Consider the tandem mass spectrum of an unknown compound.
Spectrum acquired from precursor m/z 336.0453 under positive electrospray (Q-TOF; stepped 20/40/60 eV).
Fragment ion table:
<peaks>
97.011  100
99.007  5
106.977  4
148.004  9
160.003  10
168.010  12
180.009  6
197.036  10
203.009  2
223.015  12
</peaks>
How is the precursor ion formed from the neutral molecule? [M+H]+
Neutral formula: C12H12F3N3OS2
Give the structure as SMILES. O=C(NCCc1nc(C(F)(F)F)cs1)NCc1cccs1
